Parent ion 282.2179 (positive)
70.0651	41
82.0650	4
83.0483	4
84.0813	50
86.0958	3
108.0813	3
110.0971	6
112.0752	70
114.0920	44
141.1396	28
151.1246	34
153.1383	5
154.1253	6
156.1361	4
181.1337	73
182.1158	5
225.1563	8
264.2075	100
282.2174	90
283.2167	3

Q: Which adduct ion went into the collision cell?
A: [M+H]+
Q: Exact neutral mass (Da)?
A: 281.2103
Q: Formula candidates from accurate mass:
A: C15H27N3O2 (+1.1 ppm), C8H27N9S (-1.4 ppm), C12H28FN3O3 (-3.0 ppm), C8H24FN9O (+6.5 ppm); 6 CHNOPSFCl formulas within 10 ppm
Q: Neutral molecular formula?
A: C15H27N3O2
Q: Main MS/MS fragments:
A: 264.2075 C15H26N3O+; 181.1337 C10H17N2O+; 114.0920 C6H12NO+; 112.0752 C6H10NO+; 84.0813 C5H10N+
Q: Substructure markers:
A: 70.0651 = pyrrolinium (proline/pyrrolidine immonium)
Q: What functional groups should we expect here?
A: amide, secondary amine, pyrrolidine
Q: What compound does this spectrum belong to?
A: N-cyclopropyl-2-{[(oxolan-2-yl)methyl]amino}-N-[(pyrrolidin-2-yl)methyl]acetamide
Q: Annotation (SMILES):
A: O=C(CNCC1CCCO1)N(CC1CCCN1)C1CC1
Q: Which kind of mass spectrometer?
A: Bruker timsTOF Pro 2
Q: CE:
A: 20/40/60 eV combined
Q: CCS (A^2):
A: 169.1
